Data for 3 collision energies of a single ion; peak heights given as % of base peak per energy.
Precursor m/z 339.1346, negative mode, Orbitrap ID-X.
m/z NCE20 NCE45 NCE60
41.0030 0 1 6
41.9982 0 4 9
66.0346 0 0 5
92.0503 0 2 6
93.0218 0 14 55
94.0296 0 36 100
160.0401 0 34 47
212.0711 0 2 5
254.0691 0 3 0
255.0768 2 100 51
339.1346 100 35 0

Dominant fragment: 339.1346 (C19H19N2O4-) at low energy, 94.0296 (C5H4NO-) at high energy.
Adduct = [M-H]-
Fragments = 255.0768 C14H11N2O3-; 160.0401 C9H6NO2-; 94.0296 C5H4NO-; 93.0218 C5H3NO-
Formula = C19H20N2O4
Name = N-(4-acetylphenyl)-2-(oxan-4-yloxy)pyridine-4-carboxamide
Smiles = CC(=O)c1ccc(NC(=O)c2ccnc(OC3CCOCC3)c2)cc1
